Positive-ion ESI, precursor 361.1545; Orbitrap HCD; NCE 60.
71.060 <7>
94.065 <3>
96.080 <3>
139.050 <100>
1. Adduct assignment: [M+H]+
2. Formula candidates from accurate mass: C14H24N4O5S (+1.3 ppm), C12H26F2N4O2S2 (+1.9 ppm), C9H19F3N8O4 (-2.5 ppm); 42 CHNOPSFCl formulas within 5 ppm
3. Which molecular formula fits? C14H24N4O5S
4. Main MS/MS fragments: 139.050 C6H7N2O2+, 96.080 C6H10N+, 71.060 C3H7N2+
5. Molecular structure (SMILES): COc1nn(C)cc1C(=O)NCC1(OC)CCN(S(C)(=O)=O)CC1
